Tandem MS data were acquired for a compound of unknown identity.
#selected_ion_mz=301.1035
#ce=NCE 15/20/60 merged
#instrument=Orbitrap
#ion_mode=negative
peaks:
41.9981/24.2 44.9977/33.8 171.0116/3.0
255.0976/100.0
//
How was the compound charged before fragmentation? [M+HCOO]-. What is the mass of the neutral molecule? 256.1059. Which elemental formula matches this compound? C11H16N2O5. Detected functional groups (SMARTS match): alcohol; pyrimidine. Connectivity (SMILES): CCc1cn(C2CC(O)C(CO)O2)c(=O)[nH]c1=O. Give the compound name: edoxudine.
